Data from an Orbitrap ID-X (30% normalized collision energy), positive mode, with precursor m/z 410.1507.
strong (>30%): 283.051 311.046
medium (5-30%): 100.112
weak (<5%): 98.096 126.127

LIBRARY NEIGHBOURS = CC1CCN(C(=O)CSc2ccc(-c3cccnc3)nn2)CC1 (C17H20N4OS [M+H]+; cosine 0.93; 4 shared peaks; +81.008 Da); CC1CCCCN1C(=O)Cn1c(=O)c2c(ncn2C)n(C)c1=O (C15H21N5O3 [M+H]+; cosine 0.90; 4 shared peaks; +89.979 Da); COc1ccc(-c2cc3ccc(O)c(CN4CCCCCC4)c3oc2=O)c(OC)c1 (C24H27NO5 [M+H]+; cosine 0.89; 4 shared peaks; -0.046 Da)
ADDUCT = [M+H]+
FORMULA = C20H22F3N3OS
PRECURSOR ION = C20H23F3N3OS+
SMILES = CC1CCCN(C(=O)C(C)Sc2nc(-c3ccccc3)cc(C(F)(F)F)n2)C1
